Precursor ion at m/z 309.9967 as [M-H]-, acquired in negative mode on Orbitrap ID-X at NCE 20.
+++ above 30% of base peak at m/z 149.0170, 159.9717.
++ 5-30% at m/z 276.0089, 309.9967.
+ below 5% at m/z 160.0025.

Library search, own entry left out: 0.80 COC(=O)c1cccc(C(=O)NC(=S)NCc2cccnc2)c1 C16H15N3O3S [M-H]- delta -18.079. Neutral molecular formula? C13H11Cl2N3S. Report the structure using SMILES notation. SC(=NCc1cccnc1)Nc1ccc(Cl)c(Cl)c1.
